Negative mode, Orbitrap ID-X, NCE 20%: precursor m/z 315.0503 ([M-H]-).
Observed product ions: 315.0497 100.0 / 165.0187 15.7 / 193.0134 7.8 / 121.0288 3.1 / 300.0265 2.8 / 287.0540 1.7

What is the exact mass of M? 316.0583. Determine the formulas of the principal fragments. 193.0134 C9H5O5-, 165.0187 C8H5O4-. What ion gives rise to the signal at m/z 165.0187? C8H5O4-. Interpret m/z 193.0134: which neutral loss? C7H6O2. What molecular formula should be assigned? C16H12O7. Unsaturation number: 11. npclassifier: Shikimates and Phenylpropanoids; Flavonoids. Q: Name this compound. Rhamnetin. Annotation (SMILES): COc1cc(O)c2c(=O)c(O)c(-c3ccc(O)c(O)c3)oc2c1. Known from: Vellozia streptophylla, Chromolaena odorata and 25 more.
